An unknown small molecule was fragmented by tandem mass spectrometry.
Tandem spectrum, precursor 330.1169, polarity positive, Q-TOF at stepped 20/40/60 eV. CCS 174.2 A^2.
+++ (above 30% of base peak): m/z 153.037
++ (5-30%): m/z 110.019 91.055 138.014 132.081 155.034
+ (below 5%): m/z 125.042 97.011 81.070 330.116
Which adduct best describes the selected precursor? [M+H]+. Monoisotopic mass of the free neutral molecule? 329.1086. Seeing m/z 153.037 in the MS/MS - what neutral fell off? C10H11NO2. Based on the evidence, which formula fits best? C18H19NO3S. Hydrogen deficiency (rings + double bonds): 10. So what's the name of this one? 1-(5-ethyl-4-methylthiophene-2-carbonyl)-1,2,3,4-tetrahydroquinoline-4-carboxylic acid. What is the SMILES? c1(C(=O)N2CCC(C(=O)O)c3ccccc32)cc(C)c(CC)s1.
